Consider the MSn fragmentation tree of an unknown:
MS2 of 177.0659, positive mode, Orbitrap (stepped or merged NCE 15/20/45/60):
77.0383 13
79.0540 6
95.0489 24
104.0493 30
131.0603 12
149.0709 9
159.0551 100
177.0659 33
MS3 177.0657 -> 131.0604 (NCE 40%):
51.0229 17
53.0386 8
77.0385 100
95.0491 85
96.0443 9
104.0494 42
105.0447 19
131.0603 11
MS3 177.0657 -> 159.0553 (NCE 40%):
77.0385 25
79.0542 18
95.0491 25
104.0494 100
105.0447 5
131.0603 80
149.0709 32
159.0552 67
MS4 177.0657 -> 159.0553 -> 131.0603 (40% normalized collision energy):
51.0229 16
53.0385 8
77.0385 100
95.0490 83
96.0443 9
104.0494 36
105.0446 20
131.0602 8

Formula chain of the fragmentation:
C9H9N2O2+ -(CH2O2)-> C8H7N2+
C9H9N2O2+ -(H2O)-> C9H7N2O+ -(CO)-> C8H7N2+
Adduct: [M+H]+
Formula: C9H8N2O2
Smiles: Cc1ccn2cnc(C(=O)O)c2c1
